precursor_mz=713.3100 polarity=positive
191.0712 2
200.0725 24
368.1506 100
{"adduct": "[2M+Na]+", "neutral_mass": "345.1610", "formula": "C16H27NO5S", "groups": "carboxylic acid; amide; sulfone; piperidine", "smiles": "CCS(=O)(=O)C1CCN(C(=O)CC2(CC(=O)O)CCCC2)CC1", "instrument": "Bruker timsTOF Pro 2", "collision_energy": "40 eV", "ccs": "255.9"}
